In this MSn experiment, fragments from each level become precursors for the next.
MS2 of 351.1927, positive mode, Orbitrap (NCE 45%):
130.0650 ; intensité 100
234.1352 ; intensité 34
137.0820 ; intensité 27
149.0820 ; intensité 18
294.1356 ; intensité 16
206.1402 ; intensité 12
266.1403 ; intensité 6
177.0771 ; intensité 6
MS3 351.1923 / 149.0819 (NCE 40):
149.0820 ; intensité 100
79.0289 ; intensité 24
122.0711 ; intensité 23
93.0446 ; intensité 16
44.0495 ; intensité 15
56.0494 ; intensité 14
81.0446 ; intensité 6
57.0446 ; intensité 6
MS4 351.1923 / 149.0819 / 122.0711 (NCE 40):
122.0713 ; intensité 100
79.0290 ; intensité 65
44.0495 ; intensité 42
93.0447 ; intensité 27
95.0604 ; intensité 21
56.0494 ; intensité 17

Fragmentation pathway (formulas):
C19H23N6O+, minus C12H14N2O gives C7H9N4+, minus CHN gives C6H8N3+
1. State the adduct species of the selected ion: [M+H]+
2. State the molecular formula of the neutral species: C19H22N6O
3. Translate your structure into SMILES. CN1CCN(c2cc(NC(=O)Cn3ccc4ccccc43)ncn2)CC1
